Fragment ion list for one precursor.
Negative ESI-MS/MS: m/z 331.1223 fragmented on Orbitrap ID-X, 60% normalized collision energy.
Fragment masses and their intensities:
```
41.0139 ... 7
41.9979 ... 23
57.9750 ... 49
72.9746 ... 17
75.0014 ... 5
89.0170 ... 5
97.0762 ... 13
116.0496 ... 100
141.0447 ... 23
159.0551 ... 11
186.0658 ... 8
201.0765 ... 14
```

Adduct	[M-H]-
Formula	C16H20N4O2S
Smiles	CC(C)(C)NC(=O)CSc1nc(=O)c(-c2ccccc2)c(N)[nH]1
